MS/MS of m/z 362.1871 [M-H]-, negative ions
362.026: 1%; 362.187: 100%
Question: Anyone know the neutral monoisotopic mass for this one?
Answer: 363.1947
Question: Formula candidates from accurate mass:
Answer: C22H25N3O2 (-0.8 ppm), C13H27FN7O2P (-1.1 ppm), C15H25N9S (-2.7 ppm), C16H31Cl2N5 (-3.5 ppm), C19H26FN3O3 (-4.0 ppm); 21 CHNOPSFCl formulas within 5 ppm
Question: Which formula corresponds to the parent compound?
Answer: C22H25N3O2
Question: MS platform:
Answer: Orbitrap ID-X
Question: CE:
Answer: NCE 20
